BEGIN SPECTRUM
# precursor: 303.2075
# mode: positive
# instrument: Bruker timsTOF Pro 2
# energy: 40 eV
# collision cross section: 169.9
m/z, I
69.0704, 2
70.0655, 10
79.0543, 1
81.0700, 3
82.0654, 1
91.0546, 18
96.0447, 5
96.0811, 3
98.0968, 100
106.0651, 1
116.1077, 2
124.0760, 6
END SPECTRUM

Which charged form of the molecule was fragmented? [M+H]+. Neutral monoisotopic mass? 302.1994. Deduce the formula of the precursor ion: C18H27N2O2+. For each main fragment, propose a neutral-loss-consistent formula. 124.0760 C7H10NO+, 98.0968 C6H12N+, 96.0447 C5H6NO+, 91.0546 C7H7+, 70.0655 C4H8N+. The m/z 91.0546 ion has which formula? C7H7+. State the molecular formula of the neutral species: C18H26N2O2. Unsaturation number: 7. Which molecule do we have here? 3-hydroxy-3-methyl-N-[(1-phenylcyclobutyl)methyl]piperidine-1-carboxamide. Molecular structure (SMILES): c1ccccc1C1(CNC(=O)N2CCCC(C)(O)C2)CCC1.
